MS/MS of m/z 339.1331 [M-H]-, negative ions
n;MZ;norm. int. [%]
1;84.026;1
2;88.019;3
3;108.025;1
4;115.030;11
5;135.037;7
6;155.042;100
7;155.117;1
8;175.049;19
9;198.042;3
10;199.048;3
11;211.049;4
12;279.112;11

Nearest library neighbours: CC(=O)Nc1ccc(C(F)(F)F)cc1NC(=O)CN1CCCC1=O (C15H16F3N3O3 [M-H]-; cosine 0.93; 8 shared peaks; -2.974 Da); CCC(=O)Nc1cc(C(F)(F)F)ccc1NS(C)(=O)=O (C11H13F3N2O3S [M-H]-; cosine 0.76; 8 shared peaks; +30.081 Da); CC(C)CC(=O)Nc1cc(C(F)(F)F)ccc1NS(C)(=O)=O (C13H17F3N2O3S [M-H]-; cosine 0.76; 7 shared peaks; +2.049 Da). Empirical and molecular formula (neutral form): C17H19F3N2O2. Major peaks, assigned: 279.112 C15H14F3N2-; 175.049 C7H6F3N2-; 155.042 C7H5F2N2-. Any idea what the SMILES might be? O=C(C)Nc1ccc(C(F)(F)F)cc1NC(=O)C1CC2CCC1C2. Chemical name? N-[2-acetamido-5-(trifluoromethyl)phenyl]bicyclo[2.2.1]heptane-2-carboxamide. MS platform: Bruker timsTOF Pro 2. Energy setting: 60 eV. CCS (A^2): 178.8.
